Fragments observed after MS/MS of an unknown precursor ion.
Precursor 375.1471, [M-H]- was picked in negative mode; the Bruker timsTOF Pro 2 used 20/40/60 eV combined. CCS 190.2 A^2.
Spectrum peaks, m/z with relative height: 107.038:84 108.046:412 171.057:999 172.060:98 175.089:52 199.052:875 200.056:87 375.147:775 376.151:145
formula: C21H20N4O3
rdbe: 14
smiles: N#CCCCOc1cccc(NC(=O)CCc2nc3ccccc3c(=O)[nH]2)c1
